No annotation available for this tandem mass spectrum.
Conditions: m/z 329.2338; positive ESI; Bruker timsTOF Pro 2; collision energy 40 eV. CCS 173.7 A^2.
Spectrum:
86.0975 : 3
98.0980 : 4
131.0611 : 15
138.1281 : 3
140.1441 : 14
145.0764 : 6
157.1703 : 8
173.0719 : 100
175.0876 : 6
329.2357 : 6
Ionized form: [M+H]+. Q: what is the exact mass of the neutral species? 328.2263. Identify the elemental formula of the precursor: C19H29N4O+. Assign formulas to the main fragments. 173.0719 C10H9N2O+, 140.1441 C9H18N+, 131.0611 C8H7N2+. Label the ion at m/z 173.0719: C10H9N2O+. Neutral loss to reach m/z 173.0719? C9H20N2. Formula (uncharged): C19H28N4O. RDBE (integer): 8. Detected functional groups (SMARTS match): amide; tertiary amine; benzene ring; piperidine; imidazole. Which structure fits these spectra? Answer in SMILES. c1cccc2[nH]c(CCC(=O)NCC3CCCN(C(C)C)C3)nc12. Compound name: 3-(1H-1,3-benzodiazol-2-yl)-N-{[1-(propan-2-yl)piperidin-3-yl]methyl}propanamide.
